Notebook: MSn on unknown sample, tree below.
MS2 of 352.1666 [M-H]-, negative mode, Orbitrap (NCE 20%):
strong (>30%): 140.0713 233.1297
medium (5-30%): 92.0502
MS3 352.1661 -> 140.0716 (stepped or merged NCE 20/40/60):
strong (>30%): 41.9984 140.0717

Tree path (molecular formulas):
C20H22N3O3- -(C13H12N2O)-> C7H10NO2-
{"formula": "C20H23N3O3", "smiles": "O=C(Nc1ccccc1)NC1CCCC(OC(=O)Nc2ccccc2)C1"}
